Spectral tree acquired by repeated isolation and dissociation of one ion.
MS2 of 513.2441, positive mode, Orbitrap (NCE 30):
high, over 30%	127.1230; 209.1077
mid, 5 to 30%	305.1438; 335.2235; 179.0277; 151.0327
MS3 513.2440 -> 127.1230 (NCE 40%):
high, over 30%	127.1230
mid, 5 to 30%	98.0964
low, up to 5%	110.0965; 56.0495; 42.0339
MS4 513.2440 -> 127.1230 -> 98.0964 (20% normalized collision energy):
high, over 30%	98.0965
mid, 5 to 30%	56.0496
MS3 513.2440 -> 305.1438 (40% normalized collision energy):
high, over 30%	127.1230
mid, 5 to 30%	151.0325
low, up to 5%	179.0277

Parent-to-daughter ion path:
C29H33N6OS+ -(C22H18N4OS)-> C7H15N2+ -(CH3N)-> C6H12N+
C29H33N6OS+ -(C14H12N2)-> C15H21N4OS+
- So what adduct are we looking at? [M+H]+
- Provide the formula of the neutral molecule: C29H32N6OS
- Structure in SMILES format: Cc1cc(-c2ccc3c(c2)CCC3N2CC3(CCN(C(=O)Cc4cn5cc(C)sc5n4)CC3)C2)ncn1
